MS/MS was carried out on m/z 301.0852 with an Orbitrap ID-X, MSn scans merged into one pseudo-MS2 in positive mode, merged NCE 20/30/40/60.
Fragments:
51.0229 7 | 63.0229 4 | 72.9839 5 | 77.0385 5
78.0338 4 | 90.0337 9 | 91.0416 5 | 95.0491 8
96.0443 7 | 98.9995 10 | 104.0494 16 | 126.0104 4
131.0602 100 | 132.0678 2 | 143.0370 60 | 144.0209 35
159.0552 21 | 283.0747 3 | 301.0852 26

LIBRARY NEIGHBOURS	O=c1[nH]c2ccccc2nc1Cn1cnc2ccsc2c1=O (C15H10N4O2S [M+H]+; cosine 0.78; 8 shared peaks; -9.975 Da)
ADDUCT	[M+H]+
FORMULA	C15H13ClN4O
RDBE	11
GROUPS	amide, pyridine, aryl chloride
SMILES	O=C(Cc1c[nH]c2ncccc12)NCc1cc(Cl)ccn1
